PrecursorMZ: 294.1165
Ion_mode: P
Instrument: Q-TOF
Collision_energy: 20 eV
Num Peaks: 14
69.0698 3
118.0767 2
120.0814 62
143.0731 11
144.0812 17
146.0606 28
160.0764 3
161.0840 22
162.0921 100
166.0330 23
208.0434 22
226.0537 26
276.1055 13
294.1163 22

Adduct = [M+H-CH3OH]+
Formula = C16H23NO4S
Smiles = c1cc(NC(=O)CS(=O)(=O)C2CCCC2)cc(C(C)OC)c1
